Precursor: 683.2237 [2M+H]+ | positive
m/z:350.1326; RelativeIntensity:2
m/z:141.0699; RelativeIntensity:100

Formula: C19H19NO3S
Fragments: 141.0699 C11H9+
Smiles: c1cc(NCc2cccc3ccccc23)ccc1S(=O)(=O)CCO
Name: 2-(4-{[(naphthalen-1-yl)methyl]amino}benzenesulfonyl)ethan-1-ol
Instrument: Bruker timsTOF Pro 2
Collision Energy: 60 eV
Ccs: 262.8
